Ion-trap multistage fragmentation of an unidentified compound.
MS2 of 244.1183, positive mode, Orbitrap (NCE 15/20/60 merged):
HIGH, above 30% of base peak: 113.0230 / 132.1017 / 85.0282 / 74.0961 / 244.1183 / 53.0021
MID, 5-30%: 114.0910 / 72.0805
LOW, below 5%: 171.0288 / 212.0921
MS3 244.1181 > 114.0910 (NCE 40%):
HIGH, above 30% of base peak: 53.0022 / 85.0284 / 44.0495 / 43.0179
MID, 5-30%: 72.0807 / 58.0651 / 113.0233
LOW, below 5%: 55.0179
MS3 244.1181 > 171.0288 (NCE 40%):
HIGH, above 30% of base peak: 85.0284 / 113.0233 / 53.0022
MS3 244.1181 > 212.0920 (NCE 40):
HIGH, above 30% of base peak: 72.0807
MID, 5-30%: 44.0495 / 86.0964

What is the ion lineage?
C11H18NO5+ -(C5H6O4)-> C6H12NO+
C11H18NO5+ -(C4H11N)-> C7H7O5+
C11H18NO5+ -(CH4O)-> C10H14NO4+
adduct: [M+H]+
formula: C11H17NO5
smiles: CCN(CC)C(=O)COC(=O)C=CC(=O)OC
name: Tepilamide
